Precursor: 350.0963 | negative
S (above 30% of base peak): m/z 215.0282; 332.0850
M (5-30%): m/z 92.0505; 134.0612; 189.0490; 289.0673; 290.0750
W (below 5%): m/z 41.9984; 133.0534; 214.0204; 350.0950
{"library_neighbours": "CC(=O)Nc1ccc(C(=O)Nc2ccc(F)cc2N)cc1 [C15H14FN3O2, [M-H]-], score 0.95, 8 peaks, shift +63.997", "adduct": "[M-H]-", "formula": "C19H17N3O2S", "fragments": "332.0850 C19H14N3OS-; 290.0750 C17H12N3S-; 215.0282 C11H7N2OS-; 189.0490 C10H9N2S-; 134.0612 C8H8NO-; 92.0505 C6H6N-", "smiles": "CC(=O)Nc1ccc(C(=O)Nc2cc(-c3cccs3)ccc2N)cc1", "instrument": "Orbitrap ID-X", "collision_energy": "45% (normalized)"}
